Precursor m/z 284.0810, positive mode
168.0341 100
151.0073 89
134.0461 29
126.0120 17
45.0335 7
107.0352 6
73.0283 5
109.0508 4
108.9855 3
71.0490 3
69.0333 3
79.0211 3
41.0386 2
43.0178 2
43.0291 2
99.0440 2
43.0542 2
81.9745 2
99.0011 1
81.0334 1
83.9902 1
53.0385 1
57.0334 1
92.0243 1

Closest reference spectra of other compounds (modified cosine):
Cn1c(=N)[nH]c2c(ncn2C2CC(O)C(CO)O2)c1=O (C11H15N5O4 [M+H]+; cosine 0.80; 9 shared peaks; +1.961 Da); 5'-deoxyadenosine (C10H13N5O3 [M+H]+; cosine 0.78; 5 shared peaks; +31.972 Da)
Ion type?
[M+H]+
Candidate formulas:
C10H13N5O3S (-0.7 ppm), C9H15ClFN3O4 (+0.7 ppm), C8H7F2N9O (-1.6 ppm), C11H6FN9 (+2.5 ppm), C12H14ClN3O3 (+4.8 ppm); 18 CHNOPSFCl formulas within 5 ppm
What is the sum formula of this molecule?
C10H13N5O3S
Formula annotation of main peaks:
168.0341 C5H6N5S+; 151.0073 C5H3N4S+; 134.0461 C5H4N5+
Suggested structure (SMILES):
Nc1nc(S)c2ncn(C3CC(O)C(CO)O3)c2n1
Instrument:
Orbitrap ID-X
Collision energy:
NCE 60
